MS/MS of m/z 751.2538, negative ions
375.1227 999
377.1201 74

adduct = [2M-H]-
formula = C18H21ClN4O3
fragments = 375.1227 C18H20ClN4O3-
instrument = Bruker timsTOF Pro 2
collision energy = 20 eV
ccs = 263.4
